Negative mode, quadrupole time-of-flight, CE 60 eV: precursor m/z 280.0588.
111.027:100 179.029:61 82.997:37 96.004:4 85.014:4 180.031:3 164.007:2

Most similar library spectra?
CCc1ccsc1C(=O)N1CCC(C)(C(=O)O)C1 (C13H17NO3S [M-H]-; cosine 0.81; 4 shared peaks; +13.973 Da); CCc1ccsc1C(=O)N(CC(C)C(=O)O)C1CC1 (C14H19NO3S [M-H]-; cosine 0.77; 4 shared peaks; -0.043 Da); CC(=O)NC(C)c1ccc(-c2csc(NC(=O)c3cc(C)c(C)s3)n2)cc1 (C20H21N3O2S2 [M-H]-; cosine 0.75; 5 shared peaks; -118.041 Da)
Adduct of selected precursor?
[M-H]-
Mass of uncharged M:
281.0657
Possible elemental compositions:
C12H15N3OS2 (+1.5 ppm), C20H8FN (+7.1 ppm), C12H12FN3O2S (+9.4 ppm); 42 CHNOPSFCl formulas within 10 ppm
Write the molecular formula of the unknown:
C12H15N3OS2
What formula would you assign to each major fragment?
111.027 C6H7S-; 96.004 C5H4S-; 85.014 C4H5S-; 82.997 C4H3S-
Structural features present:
amide; thiophene
Proposed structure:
c1csc(C(=O)Nc2nnc(C(C)C)s2)c1CC
Which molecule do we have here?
3-ethyl-N-[5-(propan-2-yl)-1,3,4-thiadiazol-2-yl]thiophene-2-carboxamide
